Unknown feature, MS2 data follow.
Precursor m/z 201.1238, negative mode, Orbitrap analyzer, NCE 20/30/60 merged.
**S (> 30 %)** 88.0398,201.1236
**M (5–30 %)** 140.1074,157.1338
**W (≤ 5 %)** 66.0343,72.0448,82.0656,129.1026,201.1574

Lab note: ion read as [M-H]-, so M = 201.1238 + 1.0073 = 202.1311 Da.
Lone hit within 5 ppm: C9H18N2O3; error -3.3 ppm; RDBE 2.
Peak-by-peak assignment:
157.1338 C8H17N2O-, loss of carbon dioxide (CO2)
140.1074 C8H14NO-, loss of CH3NO2
88.0398 C3H6NO2-, loss of C6H11NO
82.0656 C5H8N-, loss of C4H9NO3
Observed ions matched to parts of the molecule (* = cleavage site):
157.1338 *C(C)NC(=O)C(N)CC(C)C
140.1074 *C(C)NC(=O)C(*)CC(C)C
88.0398 *NC(C)C(=O)O
Compound: L-Leucyl-L-alanine. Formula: C9H18N2O3. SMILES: CC(C)CC(N)C(=O)NC(C)C(=O)O.
Note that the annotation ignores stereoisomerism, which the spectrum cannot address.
